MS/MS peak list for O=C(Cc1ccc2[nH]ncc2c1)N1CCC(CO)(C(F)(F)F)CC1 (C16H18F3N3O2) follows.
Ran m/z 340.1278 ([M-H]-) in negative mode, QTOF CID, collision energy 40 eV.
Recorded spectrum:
high (above 30% of base peak): 157.041 [C9H5N2O-]	290.111 [C15H14F2N3O-]
mid (5-30%): 112.056	130.054 [C8H6N2-]	208.088 [C13H10N3-]	248.100 [C13H12F2N3-]	250.099	270.106
CCS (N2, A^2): 166.1
